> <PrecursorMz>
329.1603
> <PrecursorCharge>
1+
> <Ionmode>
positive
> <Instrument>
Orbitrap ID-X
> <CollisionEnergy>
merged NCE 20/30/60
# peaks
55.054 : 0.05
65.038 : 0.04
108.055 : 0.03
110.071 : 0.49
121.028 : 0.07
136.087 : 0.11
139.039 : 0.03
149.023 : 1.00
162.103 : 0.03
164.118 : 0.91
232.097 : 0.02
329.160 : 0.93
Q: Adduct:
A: [M+H]+
Q: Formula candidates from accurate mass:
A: C17H20N4O3 (-1.6 ppm), C9H22ClFN8O2 (-2.5 ppm), C11H26Cl2N6O (-4.5 ppm); 23 CHNOPSFCl formulas within 5 ppm
Q: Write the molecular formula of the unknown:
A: C17H20N4O3
Q: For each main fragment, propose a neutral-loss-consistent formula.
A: 164.118 C9H14N3+; 149.023 C8H5O3+; 136.087 C7H10N3+; 121.028 C7H5O2+; 110.071 C5H8N3+; 108.055 C5H6N3+; 65.038 C5H5+; 55.054 C4H7+
Q: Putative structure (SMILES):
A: c1c(C(=O)NC2CCN(c3cc(C)[nH]n3)CC2)ccc2c1OCO2
